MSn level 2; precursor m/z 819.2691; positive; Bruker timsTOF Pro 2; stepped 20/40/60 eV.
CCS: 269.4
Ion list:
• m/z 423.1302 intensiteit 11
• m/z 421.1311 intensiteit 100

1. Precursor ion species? [2M+Na]+
2. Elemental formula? C20H22N4O3S
3. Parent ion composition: C40H44N8NaO6S2+
4. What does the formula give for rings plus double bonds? 12
